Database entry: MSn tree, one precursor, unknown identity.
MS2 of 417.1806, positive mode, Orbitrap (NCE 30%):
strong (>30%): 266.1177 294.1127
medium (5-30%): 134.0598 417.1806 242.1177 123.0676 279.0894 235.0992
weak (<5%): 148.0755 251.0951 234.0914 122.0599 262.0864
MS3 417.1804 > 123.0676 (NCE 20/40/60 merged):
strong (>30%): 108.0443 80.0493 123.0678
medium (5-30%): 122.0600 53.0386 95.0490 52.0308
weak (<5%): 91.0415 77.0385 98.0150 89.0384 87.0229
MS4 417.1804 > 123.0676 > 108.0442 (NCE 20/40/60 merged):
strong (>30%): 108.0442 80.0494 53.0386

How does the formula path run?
C25H25N2O4+ -(C18H16NO3)-> C7H9NO+ -(CH3)-> C6H6NO+
Precursor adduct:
[M+H]+
Anyone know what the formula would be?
C25H24N2O4
Top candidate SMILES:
COc1ccc(NC2=CC(c3cccc(OC)c3)N(c3ccc(OC)cc3)C2=O)cc1
